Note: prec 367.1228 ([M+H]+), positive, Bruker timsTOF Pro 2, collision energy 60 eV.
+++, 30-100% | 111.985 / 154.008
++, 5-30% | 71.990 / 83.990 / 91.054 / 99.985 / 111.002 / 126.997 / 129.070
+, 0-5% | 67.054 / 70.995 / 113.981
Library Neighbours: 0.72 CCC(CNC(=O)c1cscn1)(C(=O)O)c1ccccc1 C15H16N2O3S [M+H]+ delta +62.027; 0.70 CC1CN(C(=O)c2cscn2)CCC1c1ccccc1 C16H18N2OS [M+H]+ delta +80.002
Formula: C19H18N4O2S
Fragments: 154.008 C5H4N3OS+; 91.054 C7H7+; 83.990 C3H2NS+
Rdbe: 13
Groups: amide, benzene ring, thiazole
Smiles: O=C(NC1CC2CC1CC2c1ccccc1)c1nnc(-c2cscn2)o1
Name: rac-N-[(1R,2R,4R,5R)-5-phenylbicyclo[2.2.1]heptan-2-yl]-5-(1,3-thiazol-4-yl)-1,3,4-oxadiazole-2-carboxamide
